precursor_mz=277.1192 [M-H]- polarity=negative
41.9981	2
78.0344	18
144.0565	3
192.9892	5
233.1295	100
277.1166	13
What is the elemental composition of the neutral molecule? C14H18N2O4
What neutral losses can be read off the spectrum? CO2 (carbon dioxide) to 233.1295
Substructures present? carboxylic acid; amide; pyridine
Structure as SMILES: CC1(C)CC(NC(=O)c2cccc(C(=O)O)n2)CCO1
Which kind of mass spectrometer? Orbitrap ID-X
Energy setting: merged NCE 20/30/60
